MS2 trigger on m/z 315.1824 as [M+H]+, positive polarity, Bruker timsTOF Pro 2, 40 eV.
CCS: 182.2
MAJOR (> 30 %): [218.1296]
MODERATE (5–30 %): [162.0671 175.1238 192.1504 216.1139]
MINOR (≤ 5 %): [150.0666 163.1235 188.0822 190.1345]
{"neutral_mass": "314.1743", "precursor_ion": "C17H23N4O2+", "fragments": "218.1296 C12H16N3O+, 216.1139 C12H14N3O+, 175.1238 C11H15N2+", "formula": "C17H22N4O2", "rdbe": "9", "groups": "aniline nitrogen; urea; pyridine; piperidine; furan", "smiles": "O=C(NCc1ccc(N2CCCCC2)nc1)NCc1ccco1", "name": "3-[(furan-2-yl)methyl]-1-{[6-(piperidin-1-yl)pyridin-3-yl]methyl}urea"}
